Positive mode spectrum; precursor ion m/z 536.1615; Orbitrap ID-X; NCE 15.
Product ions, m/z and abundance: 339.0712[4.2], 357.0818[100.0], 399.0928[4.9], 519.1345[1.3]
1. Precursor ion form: [M+NH4]+
2. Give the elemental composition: C21H26O15
3. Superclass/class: Phenylpropanoids and polyketides > Coumarins and derivatives > Coumarin glycosides
4. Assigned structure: O=c1ccc2c(O)c(C3OC(CO)C(O)C(O)C3O)c(O)c(OC3OC(CO)C(O)C(O)C3O)c2o1
